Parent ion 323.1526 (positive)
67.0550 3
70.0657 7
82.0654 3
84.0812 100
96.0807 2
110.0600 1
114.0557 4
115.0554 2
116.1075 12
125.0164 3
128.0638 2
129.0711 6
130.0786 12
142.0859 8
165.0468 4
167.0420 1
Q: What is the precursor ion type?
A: [M+H]+
Q: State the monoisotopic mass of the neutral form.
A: 322.1448
Q: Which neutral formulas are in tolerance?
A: C17H23ClN2O2 (+1.6 ppm), C9H21F3N4O5 (-3.4 ppm), C16H28Cl2O2 (-4.1 ppm); 39 CHNOPSFCl formulas within 10 ppm
Q: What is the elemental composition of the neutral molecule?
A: C17H23ClN2O2
Q: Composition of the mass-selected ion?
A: C17H24ClN2O2+
Q: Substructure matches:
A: methoxy, urea, benzene ring, piperidine, aryl chloride
Q: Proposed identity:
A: N-[3-(3-chlorophenyl)cyclobutyl]-4-methoxypiperidine-1-carboxamide
Q: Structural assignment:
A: N(C(=O)N1CCC(OC)CC1)C1CC(c2cccc(Cl)c2)C1
Q: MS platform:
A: Bruker timsTOF Pro 2
Q: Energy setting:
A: 40 eV
Q: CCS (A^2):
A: 186.7
